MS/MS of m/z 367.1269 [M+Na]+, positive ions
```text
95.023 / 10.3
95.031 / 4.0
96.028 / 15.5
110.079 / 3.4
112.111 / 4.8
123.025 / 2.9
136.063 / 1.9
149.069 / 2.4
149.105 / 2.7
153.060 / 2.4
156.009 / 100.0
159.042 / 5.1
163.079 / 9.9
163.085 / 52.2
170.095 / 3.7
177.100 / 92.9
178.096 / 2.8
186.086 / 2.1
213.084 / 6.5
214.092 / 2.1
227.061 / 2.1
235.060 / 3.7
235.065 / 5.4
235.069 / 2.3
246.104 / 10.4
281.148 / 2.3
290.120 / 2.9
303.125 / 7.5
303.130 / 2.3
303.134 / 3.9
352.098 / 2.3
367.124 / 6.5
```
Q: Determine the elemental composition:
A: C16H22F2N2O2S
Q: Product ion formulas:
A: 303.125 C15H18F2N2NaO+; 235.065 C10H10F2N2NaO+; 177.100 C8H14N2NaO+; 156.009 C4H7NNaO2S+
Q: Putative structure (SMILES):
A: CS(=O)CCNC(=O)N(Cc1cc(F)ccc1F)C1CCCC1
Q: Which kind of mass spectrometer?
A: Bruker timsTOF Pro 2
Q: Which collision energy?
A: 40 eV
Q: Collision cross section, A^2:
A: 182.5
